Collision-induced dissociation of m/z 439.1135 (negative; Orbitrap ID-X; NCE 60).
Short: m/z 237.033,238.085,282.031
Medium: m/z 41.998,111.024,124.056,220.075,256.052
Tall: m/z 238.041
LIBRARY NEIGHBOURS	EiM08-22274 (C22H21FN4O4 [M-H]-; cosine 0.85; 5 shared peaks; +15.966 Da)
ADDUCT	[M+HCOO]-
FORMULA	C22H19FN2O2S
RDBE	14
